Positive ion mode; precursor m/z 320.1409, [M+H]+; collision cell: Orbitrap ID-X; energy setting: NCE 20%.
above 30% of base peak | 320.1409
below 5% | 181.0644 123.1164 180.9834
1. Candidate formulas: C18H22ClNO2 (-0.9 ppm), C8H22FN5O5S (+3.3 ppm), C11H19ClFN7O (+3.9 ppm), C15H23ClFNO3 (-4.5 ppm); 22 CHNOPSFCl formulas within 5 ppm
2. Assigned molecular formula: C18H22ClNO2
3. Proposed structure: Cc1c(Cl)cccc1NC(=O)C12CCC(C)(C(=O)C1)C2(C)C
